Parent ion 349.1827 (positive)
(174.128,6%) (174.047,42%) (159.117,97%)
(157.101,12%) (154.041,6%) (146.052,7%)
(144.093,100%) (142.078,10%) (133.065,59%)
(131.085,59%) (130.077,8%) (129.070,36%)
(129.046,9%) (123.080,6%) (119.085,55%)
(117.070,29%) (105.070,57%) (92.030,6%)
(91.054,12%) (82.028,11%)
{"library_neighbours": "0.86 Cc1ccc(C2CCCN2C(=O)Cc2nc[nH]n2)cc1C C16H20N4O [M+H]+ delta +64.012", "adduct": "[M+H]+", "neutral_mass": "348.1762", "formula": "C18H22F2N4O", "fragments": "174.047 C6H6F2N3O+, 159.117 C12H15+, 131.085 C10H11+, 119.085 C9H11+, 105.070 C8H9+", "smiles": "Cc1cc(C)cc(C2CCN(C(=O)Nc3cnn(CC(F)F)c3)C2)c1", "instrument": "Orbitrap ID-X", "collision_energy": "NCE 60%"}
